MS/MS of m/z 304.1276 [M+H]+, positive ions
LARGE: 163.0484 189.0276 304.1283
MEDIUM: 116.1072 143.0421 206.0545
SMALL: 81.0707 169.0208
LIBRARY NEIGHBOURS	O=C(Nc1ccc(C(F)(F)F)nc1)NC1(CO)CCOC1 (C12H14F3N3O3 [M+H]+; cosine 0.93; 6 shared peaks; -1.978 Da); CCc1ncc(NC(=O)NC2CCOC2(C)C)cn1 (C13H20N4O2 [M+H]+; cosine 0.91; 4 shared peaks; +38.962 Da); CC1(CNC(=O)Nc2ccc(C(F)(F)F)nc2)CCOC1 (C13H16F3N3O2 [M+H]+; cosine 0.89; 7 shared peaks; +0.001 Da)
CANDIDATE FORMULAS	C9H18N7O3P (-1.8 ppm), C13H16F3N3O2 (+2.8 ppm), C11H21N5OS2 (+5.2 ppm), C10H23ClFN3O2S (+6.5 ppm), C9H23FN3O3PS (+7.1 ppm); 32 CHNOPSFCl formulas within 10 ppm
FORMULA	C13H16F3N3O2
FRAGMENTS	206.0545 C7H7F3N3O+; 189.0276 C7H4F3N2O+; 163.0484 C6H6F3N2+; 116.1072 C6H14NO+
NAME	3-[1-(hydroxymethyl)cyclopentyl]-1-[6-(trifluoromethyl)pyridin-3-yl]urea
SMILES	O=C(Nc1ccc(C(F)(F)F)nc1)NC1(CO)CCCC1
INSTRUMENT	Bruker timsTOF Pro 2
COLLISION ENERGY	20 eV
CCS	167.8
